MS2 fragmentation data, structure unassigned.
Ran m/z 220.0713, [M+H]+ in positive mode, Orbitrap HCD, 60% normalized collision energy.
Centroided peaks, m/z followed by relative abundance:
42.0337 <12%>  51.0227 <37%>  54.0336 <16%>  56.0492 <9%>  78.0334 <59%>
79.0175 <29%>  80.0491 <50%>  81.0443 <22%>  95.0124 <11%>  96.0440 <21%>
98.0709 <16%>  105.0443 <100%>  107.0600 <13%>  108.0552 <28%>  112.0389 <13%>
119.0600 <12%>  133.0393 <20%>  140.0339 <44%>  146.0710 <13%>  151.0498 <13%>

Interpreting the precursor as [M+H]+ gives M = 220.0713 - 1.0073, i.e. 219.0640 Da.
5 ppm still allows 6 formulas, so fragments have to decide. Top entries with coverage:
C8H11F2N3S -0.7 ppm, 77%
C10H9N3O3 -1.7 ppm, 100%
C5H10ClN7O +2.2 ppm, 58%
C5H9F4N3O2 +4.3 ppm, 4%
C8H11F2N3S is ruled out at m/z 79.0175, a fragment that C10H9N3O3 explains as C5H3O+.
best_formula=C10H9N3O3 ppm_error=-1.7 rdbe=8
Explained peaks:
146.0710 C8H8N3+, loss of C2H2O3
140.0339 C6H6NO3+, loss of C4H4N2
112.0389 C5H6NO2+, loss of C5H4N2O
96.0440 C5H6NO+, loss of C5H4N2O2
81.0443 C4H5N2+, loss of C6H5NO3
80.0491 C5H6N+, loss of C5H4N2O3
79.0175 C5H3O+, loss of C5H7N3O2
78.0334 C5H4N+, loss of C5H6N2O3
Answer: 1-(1-methyl-1H-pyrazol-4-yl)-6-oxo-1,6-dihydropyridine-3-carboxylic acid; C10H9N3O3; Cn1cc(-n2cc(C(=O)O)ccc2=O)cn1
